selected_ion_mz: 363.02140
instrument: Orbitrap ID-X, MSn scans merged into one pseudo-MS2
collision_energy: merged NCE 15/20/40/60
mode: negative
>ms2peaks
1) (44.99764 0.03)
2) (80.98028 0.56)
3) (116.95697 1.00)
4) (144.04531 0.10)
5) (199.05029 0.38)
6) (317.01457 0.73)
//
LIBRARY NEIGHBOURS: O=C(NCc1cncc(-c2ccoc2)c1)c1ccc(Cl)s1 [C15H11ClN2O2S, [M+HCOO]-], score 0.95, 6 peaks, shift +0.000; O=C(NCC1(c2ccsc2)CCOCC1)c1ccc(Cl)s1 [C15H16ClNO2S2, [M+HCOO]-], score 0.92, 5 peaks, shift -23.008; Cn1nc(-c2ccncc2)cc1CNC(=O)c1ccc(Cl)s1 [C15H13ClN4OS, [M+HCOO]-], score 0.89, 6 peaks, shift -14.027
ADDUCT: [M+HCOO]-
NEUTRAL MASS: 318.0230
FORMULA: C15H11ClN2O2S
SMILES: O=C(NCc1ccnc(-c2ccco2)c1)c1ccc(Cl)s1
